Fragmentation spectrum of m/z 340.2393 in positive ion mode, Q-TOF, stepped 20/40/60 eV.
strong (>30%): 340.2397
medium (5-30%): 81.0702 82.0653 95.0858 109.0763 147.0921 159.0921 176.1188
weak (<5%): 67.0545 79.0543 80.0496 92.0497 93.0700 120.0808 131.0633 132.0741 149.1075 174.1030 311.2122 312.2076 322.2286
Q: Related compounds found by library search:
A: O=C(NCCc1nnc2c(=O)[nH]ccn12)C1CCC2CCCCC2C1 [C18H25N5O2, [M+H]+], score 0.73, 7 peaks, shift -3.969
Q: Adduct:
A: [M+H]+
Q: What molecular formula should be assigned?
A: C21H29N3O
Q: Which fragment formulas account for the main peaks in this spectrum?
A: 176.1188 C10H14N3+; 147.0921 C9H11N2+; 95.0858 C7H11+
Q: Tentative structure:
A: C1CC(C2CCC(C(=O)N3CCc4nc(C5CC5)ncc4C3)CC2)C1
